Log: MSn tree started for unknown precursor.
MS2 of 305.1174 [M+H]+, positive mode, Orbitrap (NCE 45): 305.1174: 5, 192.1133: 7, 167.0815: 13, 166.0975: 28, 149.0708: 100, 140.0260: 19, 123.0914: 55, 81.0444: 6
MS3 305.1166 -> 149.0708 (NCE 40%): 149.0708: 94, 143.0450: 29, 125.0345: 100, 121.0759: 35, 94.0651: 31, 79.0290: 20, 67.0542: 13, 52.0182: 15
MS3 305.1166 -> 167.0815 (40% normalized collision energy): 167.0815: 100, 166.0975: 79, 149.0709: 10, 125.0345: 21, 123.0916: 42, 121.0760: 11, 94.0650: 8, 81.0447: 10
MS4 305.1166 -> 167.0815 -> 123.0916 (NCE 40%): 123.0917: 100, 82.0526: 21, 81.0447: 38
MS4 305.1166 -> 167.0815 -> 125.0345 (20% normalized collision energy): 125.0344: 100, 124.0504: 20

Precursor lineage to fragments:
C15H18ClN4O+ -(C7H9ClN2)-> C8H9N2O+
{"formula": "C15H17ClN4O", "smiles": "CC(NC(=O)c1cnc2n1CCCC2)c1ccc(Cl)cn1"}
